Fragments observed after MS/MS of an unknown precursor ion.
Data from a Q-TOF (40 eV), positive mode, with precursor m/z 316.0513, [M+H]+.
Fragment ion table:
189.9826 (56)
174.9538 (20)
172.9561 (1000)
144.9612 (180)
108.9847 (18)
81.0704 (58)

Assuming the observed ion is [M+H]+, M is 316.0513 - 1.0073 = 315.0440 Da.
Accurate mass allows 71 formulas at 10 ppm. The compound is C14H15Cl2NO3 (+3.6 ppm, 7 rings plus double bonds).
Here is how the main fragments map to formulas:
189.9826 C7H6Cl2NO+, loss of C7H10O2
172.9561 C7H3Cl2O+, loss of C7H13NO2
144.9612 C6H3Cl2+, loss of C8H13NO3
81.0704 C6H9+, loss of C8H7Cl2NO3
Which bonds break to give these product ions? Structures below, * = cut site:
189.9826 *NC(=O)c1cccc(Cl)c1Cl
172.9561 *C(=O)c1cccc(Cl)c1Cl
144.9612 *c1cccc(Cl)c1Cl
81.0704 *C1CCC(*)CC1
Compound: O=C(NC1CCC(C(=O)O)CC1)c1cccc(Cl)c1Cl; Formula: C14H15Cl2NO3
